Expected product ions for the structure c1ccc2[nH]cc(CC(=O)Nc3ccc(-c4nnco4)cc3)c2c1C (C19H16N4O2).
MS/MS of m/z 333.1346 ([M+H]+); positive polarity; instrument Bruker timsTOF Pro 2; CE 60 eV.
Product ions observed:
Dominant (over 30%): 120.045, 144.082, 146.024
Intermediate (5 to 30%): 90.034, 92.050, 115.055, 142.067, 143.074
Ion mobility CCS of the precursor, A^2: 185.6
